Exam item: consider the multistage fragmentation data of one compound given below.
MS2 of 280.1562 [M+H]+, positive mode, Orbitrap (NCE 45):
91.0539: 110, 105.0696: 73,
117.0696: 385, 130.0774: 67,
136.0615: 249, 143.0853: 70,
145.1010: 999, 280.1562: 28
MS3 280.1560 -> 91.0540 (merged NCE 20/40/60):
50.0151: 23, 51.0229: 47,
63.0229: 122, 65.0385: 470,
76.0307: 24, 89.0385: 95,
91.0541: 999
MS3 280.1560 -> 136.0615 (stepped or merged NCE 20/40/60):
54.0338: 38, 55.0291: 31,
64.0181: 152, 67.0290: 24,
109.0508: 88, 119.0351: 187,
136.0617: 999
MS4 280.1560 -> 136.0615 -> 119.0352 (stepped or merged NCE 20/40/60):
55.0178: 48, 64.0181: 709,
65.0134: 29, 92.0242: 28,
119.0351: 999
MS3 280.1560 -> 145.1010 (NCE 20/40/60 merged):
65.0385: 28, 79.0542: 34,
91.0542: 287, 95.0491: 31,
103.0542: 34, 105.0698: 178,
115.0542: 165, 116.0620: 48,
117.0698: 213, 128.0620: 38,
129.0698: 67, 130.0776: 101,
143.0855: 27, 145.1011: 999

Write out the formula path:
C16H18N5+ -(C9H11N5)-> C7H7+
C16H18N5+ -(C11H12)-> C5H6N5+ -(H3N)-> C5H3N4+
C16H18N5+ -(C5H5N5)-> C11H13+
Give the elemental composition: C16H17N5. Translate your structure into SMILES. c1ccc2c(c1)CCCC2CNc1ncnc2[nH]ncc12.
